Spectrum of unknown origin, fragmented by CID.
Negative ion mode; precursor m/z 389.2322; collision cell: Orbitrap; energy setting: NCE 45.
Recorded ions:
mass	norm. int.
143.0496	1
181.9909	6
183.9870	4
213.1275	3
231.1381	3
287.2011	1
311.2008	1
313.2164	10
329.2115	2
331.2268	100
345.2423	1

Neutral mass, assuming [M-H]-: 389.2322 + 1.0073 = 390.2395 Da.
Mass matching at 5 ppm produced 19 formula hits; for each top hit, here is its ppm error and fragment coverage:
C17H35N4O4P -0.3 ppm, 88%
C13H32F2N6O5 -1.9 ppm, 92%
C23H34O5 -2.9 ppm, 93%
Note: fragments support C23H34O5 best. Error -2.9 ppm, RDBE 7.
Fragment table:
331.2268 C21H31O3-, loss of C2H2O2
313.2164 C21H29O2-, loss of C2H4O3
Product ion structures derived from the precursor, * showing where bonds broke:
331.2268 *Oc1cccc2c1CC1CC(O)C(CCC(O)CCCCC)C1C2
313.2164 *c1cccc2c1CC1CC(O)C(CCC(O)CCCCC)C1C2
Is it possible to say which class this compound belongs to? Phenoxyacetic acid derivatives
Hit: Treprostinil, C23H34O5, CCCCCC(O)CCC1C(O)CC2Cc3c(cccc3OCC(=O)O)CC21
